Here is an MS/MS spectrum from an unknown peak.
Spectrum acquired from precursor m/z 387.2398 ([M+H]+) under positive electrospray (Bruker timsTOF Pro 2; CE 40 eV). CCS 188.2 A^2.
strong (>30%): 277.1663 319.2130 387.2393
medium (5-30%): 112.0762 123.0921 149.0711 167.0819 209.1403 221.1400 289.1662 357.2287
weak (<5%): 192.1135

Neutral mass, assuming [M+H]+: 387.2398 - 1.0073 = 386.2325 Da.
There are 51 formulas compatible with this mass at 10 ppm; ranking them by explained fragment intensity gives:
C14H30N10OS +0.1 ppm, 100%
C21H30N4O3 +1.9 ppm, 100%
C16H31ClN8O +4.1 ppm, 100%
Equal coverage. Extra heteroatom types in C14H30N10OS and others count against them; C21H30N4O3 stands (+1.9 ppm, RDBE 9).
Going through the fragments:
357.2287 C20H29N4O2+, loss of formaldehyde (CH2O)
319.2130 C17H27N4O2+, loss of C4H4O
289.1662 C15H21N4O2+, loss of C6H10O
277.1663 C14H21N4O2+, loss of C7H10O
221.1400 C11H17N4O+, loss of C10H14O2
167.0819 C8H11N2O2+, loss of C13H20N2O
112.0762 C6H10NO+, loss of C15H21N3O2
Pretty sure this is 7-cyclopropanecarbonyl-10-{5H,6H,7H,8H-imidazo[1,5-a]pyridine-6-carbonyl}-3-oxa-7,10-diazaspiro[5.6]dodecane, C21H30N4O3, SMILES O=C(C1CCc2cncn2C1)N1CCN(C(=O)C2CC2)C2(CCOCC2)CC1.
